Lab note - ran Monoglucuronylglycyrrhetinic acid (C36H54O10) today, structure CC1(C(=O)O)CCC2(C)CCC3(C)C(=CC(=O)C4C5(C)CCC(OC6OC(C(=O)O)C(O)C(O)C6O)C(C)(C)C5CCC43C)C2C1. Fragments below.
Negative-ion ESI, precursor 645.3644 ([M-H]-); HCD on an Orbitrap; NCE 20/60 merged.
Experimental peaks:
57.0340: 21 C3H5O-
59.0132: 11 C2H3O2-
71.0132: 18 C3H3O2-
75.0081: 93 C2H3O3-
85.0288: 100 C4H5O2-
95.0132: 14 C5H3O2-
113.0238: 43 C5H5O3-
645.3652: 51
